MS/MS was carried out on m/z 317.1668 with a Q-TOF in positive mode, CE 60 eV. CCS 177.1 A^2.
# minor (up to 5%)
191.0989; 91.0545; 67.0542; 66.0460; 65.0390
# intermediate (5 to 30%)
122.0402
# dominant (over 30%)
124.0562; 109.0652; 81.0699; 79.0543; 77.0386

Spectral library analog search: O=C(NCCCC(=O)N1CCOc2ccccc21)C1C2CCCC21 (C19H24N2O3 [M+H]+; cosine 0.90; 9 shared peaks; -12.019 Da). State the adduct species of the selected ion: [M+H]+. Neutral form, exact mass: 316.1587. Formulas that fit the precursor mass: C18H21FN2O2 (+2.6 ppm), C16H26FO3P (-2.6 ppm), C10H26ClFN6S (-5.4 ppm), C12H26ClFN2O4 (+9.5 ppm), C15H22F6 (-9.6 ppm); 34 CHNOPSFCl formulas within 10 ppm. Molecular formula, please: C18H21FN2O2. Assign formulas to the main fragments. 124.0562 C7H7FN+; 122.0402 C7H5FN+; 109.0652 C7H9O+; 81.0699 C6H9+; 79.0543 C6H7+; 77.0386 C6H5+; 65.0390 C5H5+. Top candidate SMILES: CN(C(=O)C1C2CCCC21)C1CCN(c2ccccc2F)C1=O.
